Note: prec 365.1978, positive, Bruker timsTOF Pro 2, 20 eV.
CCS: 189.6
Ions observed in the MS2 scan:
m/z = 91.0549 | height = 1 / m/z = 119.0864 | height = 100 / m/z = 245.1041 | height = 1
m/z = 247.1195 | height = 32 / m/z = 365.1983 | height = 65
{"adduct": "[M+H]+", "formula": "C21H24N4O2", "precursor_ion": "C21H25N4O2+", "fragments": "247.1195 C12H15N4O2+, 119.0864 C9H11+", "name": "6-cyclopropyl-N-[(2,4-dimethylphenyl)methyl]-N,1-dimethyl-3-oxo-1H,2H,3H-pyrazolo[3,4-b]pyridine-4-carboxamide", "smiles": "Cc1ccc(CN(C)C(=O)c2cc(C3CC3)nc3c2c(=O)[nH]n3C)c(C)c1"}
